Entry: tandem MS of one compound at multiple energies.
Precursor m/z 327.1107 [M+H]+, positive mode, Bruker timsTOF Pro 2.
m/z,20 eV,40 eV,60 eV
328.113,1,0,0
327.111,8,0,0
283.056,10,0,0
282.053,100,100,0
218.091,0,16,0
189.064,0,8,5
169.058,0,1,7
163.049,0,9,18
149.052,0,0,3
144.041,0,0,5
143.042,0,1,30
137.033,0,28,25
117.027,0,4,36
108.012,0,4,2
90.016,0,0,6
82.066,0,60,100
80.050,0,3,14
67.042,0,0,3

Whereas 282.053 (C9H11F3N3O2S+) is the most intense fragment under gentle conditions, 82.066 (C5H8N+) prevails under harsh ones.
{"formula": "C11H17F3N4O2S", "name": "N,N-dimethyl-4-[4-(trifluoromethyl)-1H-imidazol-2-yl]piperidine-1-sulfonamide", "smiles": "CN(C)S(=O)(=O)N1CCC(c2nc(C(F)(F)F)c[nH]2)CC1"}
